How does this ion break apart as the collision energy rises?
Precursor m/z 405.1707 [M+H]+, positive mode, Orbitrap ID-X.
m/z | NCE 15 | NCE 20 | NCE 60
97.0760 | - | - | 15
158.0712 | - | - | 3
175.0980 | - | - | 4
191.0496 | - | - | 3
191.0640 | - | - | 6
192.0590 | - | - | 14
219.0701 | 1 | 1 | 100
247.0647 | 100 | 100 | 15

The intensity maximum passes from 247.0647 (C11H11N4OS+) at low energy to 219.0701 (C10H11N4S+) at high energy.
Q: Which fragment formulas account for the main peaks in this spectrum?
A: 247.0647 C11H11N4OS+; 219.0701 C10H11N4S+; 192.0590 C9H10N3S+; 97.0760 C5H9N2+
Q: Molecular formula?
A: C18H24N6O3S
Q: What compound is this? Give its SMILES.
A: O=C(OCC)N1CCN(C(=O)CSc2ccc(-n3nc(C)cc3C)nn2)CC1
